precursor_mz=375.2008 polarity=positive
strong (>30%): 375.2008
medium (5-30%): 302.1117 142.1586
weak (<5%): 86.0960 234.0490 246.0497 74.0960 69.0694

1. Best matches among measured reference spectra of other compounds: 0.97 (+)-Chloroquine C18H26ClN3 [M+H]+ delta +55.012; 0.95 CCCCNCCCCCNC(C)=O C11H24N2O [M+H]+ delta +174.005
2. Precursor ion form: [M+H]+
3. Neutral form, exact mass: 374.1940
4. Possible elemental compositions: C12H31FN6O2S2 (+0.3 ppm), C20H27FN4S (-1.4 ppm), C15H22N10O2 (+2.1 ppm), C22H28ClFN2 (+2.7 ppm); 32 CHNOPSFCl formulas within 5 ppm
5. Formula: C20H27FN4S
6. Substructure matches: tertiary amine; nitrile; thioether; benzene ring; pyridine; aryl fluoride
7. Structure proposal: c1(SC)nc2ccc(F)cc2c(NC(C)CCCN(CC)CC)c1C#N
8. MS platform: Orbitrap ID-X
9. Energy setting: NCE 20
